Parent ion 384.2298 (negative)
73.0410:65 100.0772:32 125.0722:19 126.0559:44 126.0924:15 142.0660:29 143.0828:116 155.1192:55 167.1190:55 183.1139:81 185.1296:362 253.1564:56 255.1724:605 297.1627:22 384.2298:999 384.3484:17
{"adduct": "[M-H]-", "candidate_formulas": "C17H34F3N3OS (-1.0 ppm), C22H31N3O3 (+1.4 ppm), C21H36ClNO3 (-3.4 ppm), C16H32N7O2P (+4.1 ppm); 44 CHNOPSFCl formulas within 10 ppm", "formula": "C22H31N3O3", "fragments": "255.1724 C13H23N2O3-, 185.1296 C9H17N2O2-, 143.0828 C6H11N2O2-", "smiles": "CC(C)C(=O)NC(Cc1c[nH]c2ccccc12)C(=O)NC1CCCC1CCO", "name": "N-[2-(2-hydroxyethyl)cyclopentyl]-3-(1H-indol-3-yl)-2-(2-methylpropanamido)propanamide", "instrument": "Bruker timsTOF Pro 2", "collision_energy": "stepped 20/40/60 eV", "ccs": "196.5"}
